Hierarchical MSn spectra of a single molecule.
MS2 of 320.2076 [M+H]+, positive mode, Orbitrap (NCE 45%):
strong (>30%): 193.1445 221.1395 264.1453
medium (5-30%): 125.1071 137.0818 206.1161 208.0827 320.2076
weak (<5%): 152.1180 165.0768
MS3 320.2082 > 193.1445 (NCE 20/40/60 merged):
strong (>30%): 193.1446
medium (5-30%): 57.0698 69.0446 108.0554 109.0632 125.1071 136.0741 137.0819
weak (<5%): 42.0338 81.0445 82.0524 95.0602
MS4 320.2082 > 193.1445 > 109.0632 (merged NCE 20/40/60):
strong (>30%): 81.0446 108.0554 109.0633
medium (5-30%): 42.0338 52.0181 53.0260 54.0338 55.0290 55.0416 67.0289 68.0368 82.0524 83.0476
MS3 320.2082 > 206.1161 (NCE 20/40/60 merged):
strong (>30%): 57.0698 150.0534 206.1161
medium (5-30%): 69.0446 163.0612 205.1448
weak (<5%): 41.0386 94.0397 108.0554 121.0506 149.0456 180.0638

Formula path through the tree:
C16H26N5O2+ -(C6H9NO2)-> C10H17N4+
C16H26N5O2+ -(C6H12NO)-> C10H14N4O+
formula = C16H25N5O2
smiles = CC(C)CN1CCn2c1nc1c2c(=O)n(CC(C)C)c(=O)n1C
